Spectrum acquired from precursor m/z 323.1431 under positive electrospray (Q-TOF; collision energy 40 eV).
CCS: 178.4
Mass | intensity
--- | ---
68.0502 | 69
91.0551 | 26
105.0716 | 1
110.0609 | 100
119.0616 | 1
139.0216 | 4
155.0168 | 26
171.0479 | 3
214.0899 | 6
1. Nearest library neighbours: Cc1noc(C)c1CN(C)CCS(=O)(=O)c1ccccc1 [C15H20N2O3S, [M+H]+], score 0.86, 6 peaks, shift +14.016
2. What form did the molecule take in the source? [M+H]+
3. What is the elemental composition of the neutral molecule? C16H22N2O3S
4. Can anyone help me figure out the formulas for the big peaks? 214.0899 C10H16NO2S+; 155.0168 C7H7O2S+; 139.0216 C7H7OS+; 110.0609 C6H8NO+; 91.0551 C7H7+; 68.0502 C4H6N+
5. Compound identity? [(3,5-dimethyl-1,2-oxazol-4-yl)methyl][1-(4-methylbenzenesulfonyl)propan-2-yl]amine
6. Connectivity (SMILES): Cc1ccc(S(=O)(=O)CC(C)NCc2c(C)noc2C)cc1
